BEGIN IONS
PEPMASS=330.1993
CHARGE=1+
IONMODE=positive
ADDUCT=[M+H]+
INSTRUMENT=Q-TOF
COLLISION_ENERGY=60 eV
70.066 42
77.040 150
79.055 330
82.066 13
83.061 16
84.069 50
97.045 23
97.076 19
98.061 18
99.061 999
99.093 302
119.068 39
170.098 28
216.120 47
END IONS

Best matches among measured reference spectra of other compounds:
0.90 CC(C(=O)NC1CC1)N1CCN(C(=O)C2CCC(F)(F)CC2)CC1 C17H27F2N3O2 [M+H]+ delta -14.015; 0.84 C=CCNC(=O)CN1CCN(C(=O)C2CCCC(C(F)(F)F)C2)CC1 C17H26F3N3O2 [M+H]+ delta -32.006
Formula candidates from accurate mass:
C16H25F2N3O2 (+1.6 ppm), C19H27N3S (-1.7 ppm), C13H26F3N3O3 (-1.8 ppm); 25 CHNOPSFCl formulas within 10 ppm
What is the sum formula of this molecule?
C16H25F2N3O2
Substructures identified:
amide; tertiary amine; piperazine
Top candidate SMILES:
O=C(CN1CCN(C(=O)C2CCCC(F)(F)C2)CC1)NC1CC1
